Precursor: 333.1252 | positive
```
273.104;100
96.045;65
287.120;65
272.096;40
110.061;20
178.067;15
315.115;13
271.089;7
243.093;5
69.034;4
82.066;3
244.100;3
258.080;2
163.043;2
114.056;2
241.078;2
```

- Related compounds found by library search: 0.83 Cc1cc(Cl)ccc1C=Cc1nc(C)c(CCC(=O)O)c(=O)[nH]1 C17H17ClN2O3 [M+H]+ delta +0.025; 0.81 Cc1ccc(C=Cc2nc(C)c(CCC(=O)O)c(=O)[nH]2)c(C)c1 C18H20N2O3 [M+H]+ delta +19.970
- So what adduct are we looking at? [M+H]+
- MolecularFormula: C17H17FN2O4
- Write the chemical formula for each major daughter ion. 315.115 C17H16FN2O3+, 287.120 C16H16FN2O2+, 273.104 C15H14FN2O2+, 272.096 C15H13FN2O2+, 271.089 C15H12FN2O2+
- Neutral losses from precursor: H2O (water) to 315.115; CH2O2 (formic acid (or H2O + CO)) to 287.120; C2H4O2 (acetic acid) to 273.104
- Report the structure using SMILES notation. COc1ccc(C=Cc2nc(C)c(CCC(=O)O)c(=O)[nH]2)cc1F
- Which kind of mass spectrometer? Bruker timsTOF Pro 2
- Which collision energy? 40 eV
- CCS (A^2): 183.8
